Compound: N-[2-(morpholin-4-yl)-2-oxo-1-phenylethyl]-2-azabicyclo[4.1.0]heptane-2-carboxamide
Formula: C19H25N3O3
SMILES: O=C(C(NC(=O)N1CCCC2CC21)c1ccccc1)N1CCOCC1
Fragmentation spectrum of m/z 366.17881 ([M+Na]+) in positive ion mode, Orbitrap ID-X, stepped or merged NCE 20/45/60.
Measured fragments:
ABUNDANT (30-100%): 366.17804 [C19H25N3NaO3+] | LESS ABUNDANT (5-30%): 269.08933 [C13H14N2NaO3+] | LOW ABUNDANCE (0-5%): 176.10673 [C11H14NO+]; 251.11494 [C14H16N2NaO+]
